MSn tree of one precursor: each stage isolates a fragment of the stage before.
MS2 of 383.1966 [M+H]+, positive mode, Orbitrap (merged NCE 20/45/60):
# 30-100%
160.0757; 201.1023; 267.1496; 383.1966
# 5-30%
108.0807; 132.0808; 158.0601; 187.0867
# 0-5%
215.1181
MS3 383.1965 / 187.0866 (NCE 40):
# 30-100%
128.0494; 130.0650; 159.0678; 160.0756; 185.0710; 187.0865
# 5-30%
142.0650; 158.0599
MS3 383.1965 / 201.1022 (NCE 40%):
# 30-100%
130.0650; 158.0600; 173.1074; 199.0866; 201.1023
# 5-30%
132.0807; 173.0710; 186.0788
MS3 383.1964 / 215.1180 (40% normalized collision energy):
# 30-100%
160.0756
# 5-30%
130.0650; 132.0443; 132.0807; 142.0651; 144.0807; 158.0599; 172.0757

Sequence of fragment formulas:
C22H27N2O4+, minus C11H16O3 gives C11H11N2O+
C22H27N2O4+, minus C10H14O3 gives C12H13N2O+
C22H27N2O4+, minus C9H12O3 gives C13H15N2O+
FORMULA: C22H26N2O4
SMILES: C=CC1CN2CCC3(C(=O)Nc4ccccc43)C2CC1C(=COC)C(=O)OC
MAIN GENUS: Uncaria
